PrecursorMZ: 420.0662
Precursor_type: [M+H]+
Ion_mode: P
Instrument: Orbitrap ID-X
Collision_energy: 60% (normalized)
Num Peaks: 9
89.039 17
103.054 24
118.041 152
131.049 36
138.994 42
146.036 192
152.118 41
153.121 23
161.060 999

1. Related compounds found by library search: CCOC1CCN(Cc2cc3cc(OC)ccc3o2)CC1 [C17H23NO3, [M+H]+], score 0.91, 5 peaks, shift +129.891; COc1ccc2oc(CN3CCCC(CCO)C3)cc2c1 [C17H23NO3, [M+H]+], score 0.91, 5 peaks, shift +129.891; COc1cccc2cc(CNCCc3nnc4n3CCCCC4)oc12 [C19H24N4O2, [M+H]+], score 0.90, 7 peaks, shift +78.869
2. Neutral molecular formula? C20H18ClNO5S
3. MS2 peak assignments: 161.060 C10H9O2+; 131.049 C9H7O+
4. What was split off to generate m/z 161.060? C10H10ClNO3S
5. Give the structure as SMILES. COc1cccc2cc(CNC(=O)C3(S(=O)(=O)c4ccc(Cl)cc4)CC3)oc12
6. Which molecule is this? 1-(4-chlorobenzenesulfonyl)-N-[(7-methoxy-1-benzofuran-2-yl)methyl]cyclopropane-1-carboxamide
